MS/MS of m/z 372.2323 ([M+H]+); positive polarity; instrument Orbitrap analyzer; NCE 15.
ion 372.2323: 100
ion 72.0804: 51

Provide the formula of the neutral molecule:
C26H29NO
Degrees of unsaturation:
13
What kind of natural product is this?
Shikimates and Phenylpropanoids; Flavonoids; Chalcones
Best-matching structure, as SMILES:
CCC(=C(c1ccccc1)c1ccc(OCCN(C)C)cc1)c1ccccc1
Annotated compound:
tamoxifen
